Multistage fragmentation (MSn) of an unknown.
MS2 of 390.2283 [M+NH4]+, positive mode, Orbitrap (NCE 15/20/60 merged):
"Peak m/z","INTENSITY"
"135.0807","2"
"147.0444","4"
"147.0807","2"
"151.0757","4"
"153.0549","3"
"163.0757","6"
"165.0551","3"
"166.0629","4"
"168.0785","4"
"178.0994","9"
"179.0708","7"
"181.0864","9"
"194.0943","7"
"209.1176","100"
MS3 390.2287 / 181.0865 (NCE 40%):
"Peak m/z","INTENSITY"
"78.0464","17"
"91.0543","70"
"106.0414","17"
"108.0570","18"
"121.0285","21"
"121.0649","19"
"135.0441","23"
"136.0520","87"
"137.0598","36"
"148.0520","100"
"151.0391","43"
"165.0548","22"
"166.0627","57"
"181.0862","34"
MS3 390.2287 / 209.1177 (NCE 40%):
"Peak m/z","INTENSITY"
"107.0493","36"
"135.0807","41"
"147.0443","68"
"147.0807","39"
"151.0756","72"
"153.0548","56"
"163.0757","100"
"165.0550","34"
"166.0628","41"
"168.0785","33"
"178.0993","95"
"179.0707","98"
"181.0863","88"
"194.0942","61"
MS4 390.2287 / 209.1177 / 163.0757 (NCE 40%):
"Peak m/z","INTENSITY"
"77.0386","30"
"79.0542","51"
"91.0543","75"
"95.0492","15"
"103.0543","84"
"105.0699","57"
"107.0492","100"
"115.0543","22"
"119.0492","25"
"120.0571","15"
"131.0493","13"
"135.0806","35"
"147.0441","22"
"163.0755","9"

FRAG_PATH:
C22H32NO5+, minus C12H19NO2 gives C10H13O3+
C22H32NO5+, minus C10H15NO2 gives C12H17O3+, minus C2H6O gives C10H11O2+
Formula: C22H28O5
Class: Benzenoids > Benzene and substituted derivatives > Phenylpropanes
Smiles: C=CCc1ccc(OC(C)Cc2cc(OC)c(OC)c(OC)c2)c(OC)c1
